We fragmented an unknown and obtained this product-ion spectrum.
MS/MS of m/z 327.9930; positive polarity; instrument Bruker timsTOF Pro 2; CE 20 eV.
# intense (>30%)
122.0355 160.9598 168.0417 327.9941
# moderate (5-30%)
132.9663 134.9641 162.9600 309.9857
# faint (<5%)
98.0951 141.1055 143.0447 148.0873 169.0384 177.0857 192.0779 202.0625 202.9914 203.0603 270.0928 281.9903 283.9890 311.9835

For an [M+H]+ ion, the uncharged species has mass 327.9930 - 1.0073 = 326.9857 Da.
Allowing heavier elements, C11H10BrN3O4 fits at +0.8 ppm (RDBE 8).
The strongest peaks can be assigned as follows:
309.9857 C11H9BrN3O3+, loss of water (H2O)
168.0417 C6H6N3O3+, loss of C5H5BrO
160.9598 C5H6BrO+, loss of C6H5N3O3
132.9663 C4H6Br+, loss of C7H5N3O4
122.0355 C5H4N3O+, loss of C6H7BrO3
Q: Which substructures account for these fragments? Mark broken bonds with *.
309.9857 *C(=O)Cn1ccc(NC(=O)c2oc(Br)cc2C)n1
168.0417 *C(=O)Nc1ccn(CC(=O)O)n1
160.9598 *c1oc(Br)cc1C
Best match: Cc1cc(Br)oc1C(=O)Nc1ccn(CC(=O)O)n1 [C11H10BrN3O4]
